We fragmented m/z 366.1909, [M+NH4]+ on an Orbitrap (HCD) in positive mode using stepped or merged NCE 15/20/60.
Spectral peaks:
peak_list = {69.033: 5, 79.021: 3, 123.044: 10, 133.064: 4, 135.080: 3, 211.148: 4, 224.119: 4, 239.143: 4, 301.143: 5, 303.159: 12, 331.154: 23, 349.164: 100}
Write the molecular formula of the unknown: C19H24O6. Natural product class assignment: Terpenoids > Triterpenoids > Quassinoids. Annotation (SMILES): CC1=CC(=O)C(O)C2(C)C1CC(=O)C1(C)C3C(=O)OC(C3C)C(O)C12. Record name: Eurycomalactone.
